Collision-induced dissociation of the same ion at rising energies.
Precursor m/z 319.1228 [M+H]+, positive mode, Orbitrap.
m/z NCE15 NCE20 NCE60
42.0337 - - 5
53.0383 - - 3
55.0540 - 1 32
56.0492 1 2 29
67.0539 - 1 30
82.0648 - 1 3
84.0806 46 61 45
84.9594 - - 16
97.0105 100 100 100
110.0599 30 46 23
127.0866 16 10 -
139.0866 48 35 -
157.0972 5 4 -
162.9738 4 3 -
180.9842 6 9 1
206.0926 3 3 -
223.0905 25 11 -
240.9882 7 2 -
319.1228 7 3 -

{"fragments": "223.0905 C11H15N2OS+; 139.0866 C7H11N2O+; 127.0866 C6H11N2O+; 110.0599 C6H8NO+; 97.0105 C5H5S+; 84.0806 C5H10N+; 67.0539 C5H7+; 56.0492 C3H6N+", "formula": "C15H18N4O2S", "smiles": "O=C(NCc1cccs1)N1CCC(Oc2cnccn2)CC1"}
